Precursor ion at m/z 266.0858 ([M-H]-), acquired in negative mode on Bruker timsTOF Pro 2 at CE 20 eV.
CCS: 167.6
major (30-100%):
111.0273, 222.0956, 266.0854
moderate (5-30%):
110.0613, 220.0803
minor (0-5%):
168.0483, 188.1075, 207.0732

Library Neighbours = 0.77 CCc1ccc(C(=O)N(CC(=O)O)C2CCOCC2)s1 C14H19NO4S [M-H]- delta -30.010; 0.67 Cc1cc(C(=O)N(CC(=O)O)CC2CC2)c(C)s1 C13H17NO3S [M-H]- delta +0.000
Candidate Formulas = C13H17NO3S (+0.6 ppm), C9H16F2N3O2P (-6.5 ppm), C12H20Cl2FN (-9.8 ppm); 19 CHNOPSFCl formulas within 10 ppm
Formula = C13H17NO3S
Fragments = 222.0956 C12H16NOS-, 220.0803 C12H14NOS-, 111.0273 C6H7S-, 110.0613 C6H8NO-
Smiles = Cc1cc(C(=O)N2CCCCC2C(=O)O)sc1C
